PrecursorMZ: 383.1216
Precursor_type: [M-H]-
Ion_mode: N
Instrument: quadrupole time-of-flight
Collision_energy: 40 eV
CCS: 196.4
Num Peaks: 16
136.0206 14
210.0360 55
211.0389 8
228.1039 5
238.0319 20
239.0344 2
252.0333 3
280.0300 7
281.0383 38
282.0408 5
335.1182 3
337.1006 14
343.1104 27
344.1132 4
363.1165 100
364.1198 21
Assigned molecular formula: C21H18F2N2O3
Any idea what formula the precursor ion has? C21H17F2N2O3-
Write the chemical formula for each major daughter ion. 363.1165 C21H16FN2O3-, 281.0383 C15H6FN2O3-, 210.0360 C13H5FNO-
Inferred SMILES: O=C(Nc1ccc(F)cc1F)c1ccc2c(c1)C(=O)N(C1CCCCC1)C2=O
Compound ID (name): 2-cyclohexyl-N-(2,4-difluorophenyl)-1,3-dioxo-2,3-dihydro-1H-isoindole-5-carboxamide
